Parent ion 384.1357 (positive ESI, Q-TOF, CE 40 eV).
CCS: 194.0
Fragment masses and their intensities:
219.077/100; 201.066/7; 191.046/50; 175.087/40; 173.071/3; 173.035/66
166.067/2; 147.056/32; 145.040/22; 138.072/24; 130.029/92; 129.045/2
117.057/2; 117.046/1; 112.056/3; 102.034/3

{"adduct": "[M+H]+", "formula": "C20H18FN3O4", "fragments": "201.066 C11H9N2O2+; 173.035 C9H5N2O2+; 147.056 C8H7N2O+; 138.072 C8H9FN+; 130.029 C8H4NO+", "smiles": "CCn1nc(C(=O)OC(C)C(=O)Nc2ccccc2F)c2ccccc2c1=O", "name": "1-[(2-fluorophenyl)carbamoyl]ethyl 3-ethyl-4-oxo-3,4-dihydrophthalazine-1-carboxylate"}
